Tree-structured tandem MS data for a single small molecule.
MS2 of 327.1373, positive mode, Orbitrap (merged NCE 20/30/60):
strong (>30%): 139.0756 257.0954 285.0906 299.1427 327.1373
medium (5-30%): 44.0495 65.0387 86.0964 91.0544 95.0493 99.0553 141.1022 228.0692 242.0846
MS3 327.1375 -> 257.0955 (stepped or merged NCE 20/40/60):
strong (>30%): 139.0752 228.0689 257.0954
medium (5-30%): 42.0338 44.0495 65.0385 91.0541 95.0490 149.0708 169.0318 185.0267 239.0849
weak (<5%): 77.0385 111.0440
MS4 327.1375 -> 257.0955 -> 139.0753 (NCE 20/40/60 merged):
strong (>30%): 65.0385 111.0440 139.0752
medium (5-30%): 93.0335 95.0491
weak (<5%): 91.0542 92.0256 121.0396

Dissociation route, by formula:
C15H23N2O4S+ -(C4H6O)-> C11H17N2O3S+
How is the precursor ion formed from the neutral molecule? [M+H]+
What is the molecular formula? C15H22N2O4S
Inferred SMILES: C1CN(S(=O)(=O)c2cccc(OCC)c2)CC(=O)N1C(C)C
